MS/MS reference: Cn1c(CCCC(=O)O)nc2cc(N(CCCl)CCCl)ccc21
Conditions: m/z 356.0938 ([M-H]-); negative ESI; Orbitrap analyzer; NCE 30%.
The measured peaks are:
59.014 <91> C2H3O2-
240.079 <26> C13H10N3O2-
320.118 <18> C16H19ClN3O2-
356.095 <100> C16H20Cl2N3O2-
